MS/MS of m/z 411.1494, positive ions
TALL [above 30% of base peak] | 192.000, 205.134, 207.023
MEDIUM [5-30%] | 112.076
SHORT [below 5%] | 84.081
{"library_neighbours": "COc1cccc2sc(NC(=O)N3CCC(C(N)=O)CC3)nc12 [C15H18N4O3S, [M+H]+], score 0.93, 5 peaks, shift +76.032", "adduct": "[M+H]+", "candidate_formulas": "C21H20ClFN6 (-0.2 ppm), C21H22N4O3S (+2.1 ppm), C14H26ClF3N2O6 (-2.5 ppm), C14H29Cl2FN2O6 (+8.4 ppm), C17H18N10OS (+8.6 ppm); 178 CHNOPSFCl formulas within 10 ppm", "formula": "C21H22N4O3S", "fragments": "205.134 C12H17N2O+, 192.000 C8H4N2O2S+, 112.076 C6H10NO+, 84.081 C5H10N+", "diagnostic_ions": "84.081 = tetrahydropyridinium (piperidine type)", "smiles": "COc1cccc2sc(NC(=O)N3CCC(C(=O)Nc4ccccc4)CC3)nc12", "name": "N1-(4-methoxy-1,3-benzothiazol-2-yl)-N4-phenylpiperidine-1,4-dicarboxamide", "instrument": "Bruker timsTOF Pro 2", "collision_energy": "stepped 20/40/60 eV", "ccs": "191.3"}
